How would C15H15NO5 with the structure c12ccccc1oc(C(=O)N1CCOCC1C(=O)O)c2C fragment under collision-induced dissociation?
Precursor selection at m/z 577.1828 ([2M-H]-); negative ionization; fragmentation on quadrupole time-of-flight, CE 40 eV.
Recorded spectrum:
131.051 (0.551) C9H7O-, 175.039 (1.000), 214.087 (0.040) C13H12NO2-, 244.097 (0.074) C14H14NO3-,
288.087 (0.791) C15H14NO5-
CCS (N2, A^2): 226.2
